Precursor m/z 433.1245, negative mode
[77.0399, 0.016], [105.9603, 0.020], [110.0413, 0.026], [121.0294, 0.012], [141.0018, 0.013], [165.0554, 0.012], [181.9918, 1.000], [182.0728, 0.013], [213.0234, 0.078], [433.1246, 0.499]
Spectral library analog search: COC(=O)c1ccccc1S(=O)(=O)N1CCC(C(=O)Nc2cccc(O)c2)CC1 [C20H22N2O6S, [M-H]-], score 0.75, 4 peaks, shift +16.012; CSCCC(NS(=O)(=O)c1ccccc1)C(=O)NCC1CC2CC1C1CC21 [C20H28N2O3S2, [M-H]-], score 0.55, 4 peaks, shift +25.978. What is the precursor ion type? [M-H]-. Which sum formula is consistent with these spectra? C21H23FN2O5S. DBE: 11. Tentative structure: CCOC(=O)c1ccccc1S(=O)(=O)N1CCC(C(=O)Nc2ccc(F)cc2)CC1. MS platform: Bruker timsTOF Pro 2. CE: 20/40/60 eV combined. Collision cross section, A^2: 199.0.
